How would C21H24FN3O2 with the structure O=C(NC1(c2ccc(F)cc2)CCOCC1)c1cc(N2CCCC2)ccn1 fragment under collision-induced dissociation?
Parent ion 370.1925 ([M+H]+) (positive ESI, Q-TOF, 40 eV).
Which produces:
Big peaks, >30% | 109.0454 [C7H6F+] 147.0922 [C9H11N2+] 149.0766 [C10H10F+] 192.1137 [C10H14N3O+]
Mid-size peaks, 5-30% | 121.0455 [C8H6F+] 123.0610 [C8H8F+] 135.0613 [C9H8F+] 161.0768 [C11H10F+] 165.1033 175.0878 179.0875 [C11H12FO+]
Small peaks, <5% | 103.0547 [C8H7+] 146.0536 [C10H7F+] 151.0559 [C9H8FO+]
